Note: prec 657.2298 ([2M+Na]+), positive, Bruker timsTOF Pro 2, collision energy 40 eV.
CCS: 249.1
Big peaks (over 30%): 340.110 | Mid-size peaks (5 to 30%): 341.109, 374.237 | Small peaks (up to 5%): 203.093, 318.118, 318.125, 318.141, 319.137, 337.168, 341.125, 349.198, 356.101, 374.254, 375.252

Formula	C16H19N3O2S
